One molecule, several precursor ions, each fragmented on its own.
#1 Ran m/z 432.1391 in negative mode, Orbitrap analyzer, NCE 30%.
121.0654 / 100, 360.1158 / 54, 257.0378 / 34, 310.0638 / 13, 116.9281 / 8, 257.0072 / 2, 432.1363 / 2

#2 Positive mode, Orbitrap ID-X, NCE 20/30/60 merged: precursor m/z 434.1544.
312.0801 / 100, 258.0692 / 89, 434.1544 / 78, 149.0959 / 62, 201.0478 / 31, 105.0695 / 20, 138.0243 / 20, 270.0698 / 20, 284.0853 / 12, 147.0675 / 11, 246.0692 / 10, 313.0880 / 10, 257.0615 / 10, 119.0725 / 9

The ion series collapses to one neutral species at 433.1464 from 432.1391 as [M-H]-; 433.1471 from 434.1544 as [M+H]+.
1. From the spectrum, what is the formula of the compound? C24H23N3O3S
2. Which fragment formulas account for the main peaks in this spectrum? from the [M+H]+ precursor, 312.0801 C16H14N3O2S+; 258.0692 C13H12N3OS+; 201.0478 C11H9N2S+; 149.0959 C10H13O+; 105.0695 C8H9+
3. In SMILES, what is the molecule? Cc1ccc(C)c(OC(C)C(=O)Nc2ccc(-c3csc4nc(C)cc(=O)n34)cc2)c1
